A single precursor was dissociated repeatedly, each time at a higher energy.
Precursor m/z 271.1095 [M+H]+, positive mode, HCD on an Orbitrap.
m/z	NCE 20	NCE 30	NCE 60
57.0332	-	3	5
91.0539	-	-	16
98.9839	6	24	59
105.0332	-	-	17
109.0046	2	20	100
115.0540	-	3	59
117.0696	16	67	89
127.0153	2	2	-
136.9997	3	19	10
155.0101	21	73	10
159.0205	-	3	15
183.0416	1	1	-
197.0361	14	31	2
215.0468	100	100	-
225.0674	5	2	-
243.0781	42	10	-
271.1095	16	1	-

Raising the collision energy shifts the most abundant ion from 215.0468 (C9H12O4P+) to 109.0046 (C2H6O3P+).
Fragments	243.0781 C11H16O4P+, 215.0468 C9H12O4P+, 197.0361 C9H10O3P+, 159.0205 C6H8O3P+, 117.0696 C9H9+, 115.0540 C9H7+, 109.0046 C2H6O3P+, 105.0332 C7H5O+
Formula	C13H19O4P
Smiles	CCOP(=O)(OCC)C(C)C(=O)c1ccccc1
